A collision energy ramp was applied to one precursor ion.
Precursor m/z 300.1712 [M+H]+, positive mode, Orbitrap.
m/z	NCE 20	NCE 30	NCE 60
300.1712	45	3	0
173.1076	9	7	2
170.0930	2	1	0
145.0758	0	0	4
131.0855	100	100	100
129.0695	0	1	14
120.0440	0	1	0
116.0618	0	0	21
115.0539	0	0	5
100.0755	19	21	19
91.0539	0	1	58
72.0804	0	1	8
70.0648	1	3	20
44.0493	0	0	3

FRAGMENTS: 131.0855 C10H11+, 129.0695 C10H9+, 116.0618 C9H8+, 100.0755 C5H10NO+, 91.0539 C7H7+, 70.0648 C4H8N+
FORMULA: C17H21N3O2
SMILES: c1cc(Cc2noc(C3CN(C)CCO3)n2)cc2c1CCC2
